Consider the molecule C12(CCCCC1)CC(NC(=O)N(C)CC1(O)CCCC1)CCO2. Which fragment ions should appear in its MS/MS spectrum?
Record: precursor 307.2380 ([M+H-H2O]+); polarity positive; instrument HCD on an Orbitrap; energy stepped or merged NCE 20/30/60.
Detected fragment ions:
44.049 12
55.054 8
56.049 9
67.054 18
79.054 36
81.070 71
93.070 11
110.096 7
112.112 46
135.117 19
138.091 28
153.127 12
155.118 100
181.134 10
211.145 36
307.239 84
